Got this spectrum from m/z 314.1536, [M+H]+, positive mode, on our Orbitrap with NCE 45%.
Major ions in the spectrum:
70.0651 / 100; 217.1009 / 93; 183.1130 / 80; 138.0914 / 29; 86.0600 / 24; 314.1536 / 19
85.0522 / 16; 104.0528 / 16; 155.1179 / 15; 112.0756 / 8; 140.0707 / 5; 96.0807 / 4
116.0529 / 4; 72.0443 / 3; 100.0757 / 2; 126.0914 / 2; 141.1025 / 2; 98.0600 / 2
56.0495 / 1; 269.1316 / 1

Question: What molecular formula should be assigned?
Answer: C14H23N3O3S
Question: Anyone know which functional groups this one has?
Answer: amide, lactam, tertiary amine, thioether, morpholine
Question: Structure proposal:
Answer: C1CNC(=O)C(N2CCOC(C(=O)N3CCSCC3)C2)C1
